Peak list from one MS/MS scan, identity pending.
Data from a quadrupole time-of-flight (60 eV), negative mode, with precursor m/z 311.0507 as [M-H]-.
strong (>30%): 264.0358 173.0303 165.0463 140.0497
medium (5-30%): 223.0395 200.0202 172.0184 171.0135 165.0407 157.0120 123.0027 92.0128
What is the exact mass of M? 312.0569
Which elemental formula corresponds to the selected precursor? C16H11N2O3S-
Which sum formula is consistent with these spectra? C16H12N2O3S
Inferred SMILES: NC(=O)c1cc(-c2ccccc2)sc1NC(=O)c1ccoc1
Name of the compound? N-(3-carbamoyl-5-phenylthiophen-2-yl)furan-3-carboxamide
